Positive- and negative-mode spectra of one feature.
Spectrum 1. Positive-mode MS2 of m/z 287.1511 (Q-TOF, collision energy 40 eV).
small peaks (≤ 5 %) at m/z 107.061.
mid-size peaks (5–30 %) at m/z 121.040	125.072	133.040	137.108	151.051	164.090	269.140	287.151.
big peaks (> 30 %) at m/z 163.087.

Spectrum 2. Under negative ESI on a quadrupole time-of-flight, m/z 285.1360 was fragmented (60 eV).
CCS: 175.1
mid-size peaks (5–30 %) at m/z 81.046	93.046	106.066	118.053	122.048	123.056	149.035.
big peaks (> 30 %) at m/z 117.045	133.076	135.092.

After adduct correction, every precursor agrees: 286.1438 from 287.1511 as [M+H]+; 286.1433 from 285.1360 as [M-H]-.
Question: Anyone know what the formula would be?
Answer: C15H18N4O2
Question: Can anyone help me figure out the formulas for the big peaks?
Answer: from the [M-H]- precursor, 149.035 C7H5N2O2-, 135.092 C8H11N2-, 133.076 C8H9N2-, 118.053 C7H6N2-, 117.045 C7H5N2-
Question: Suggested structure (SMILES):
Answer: Cc1cc(NC(=O)c2cnn3c2CC(C)CC3)c[nH]c1=O
